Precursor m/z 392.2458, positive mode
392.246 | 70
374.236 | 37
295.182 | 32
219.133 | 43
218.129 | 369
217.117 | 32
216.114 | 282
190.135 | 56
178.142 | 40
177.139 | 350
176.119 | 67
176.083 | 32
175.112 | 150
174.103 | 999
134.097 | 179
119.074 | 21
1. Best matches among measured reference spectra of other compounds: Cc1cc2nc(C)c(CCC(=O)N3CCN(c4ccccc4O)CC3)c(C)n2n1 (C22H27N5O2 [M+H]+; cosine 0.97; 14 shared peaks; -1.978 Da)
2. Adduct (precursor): [M+H]+
3. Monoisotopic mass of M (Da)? 391.2372
4. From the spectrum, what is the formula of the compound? C23H29N5O
5. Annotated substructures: amide; aniline nitrogen; benzene ring; piperazine; pyrazole; pyrimidine
6. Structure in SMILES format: Cc1cc2nc(C)c(CCC(=O)N3CCN(c4ccccc4C)CC3)c(C)n2n1
7. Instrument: Bruker timsTOF Pro 2
8. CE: 40 eV
9. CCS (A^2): 205.7
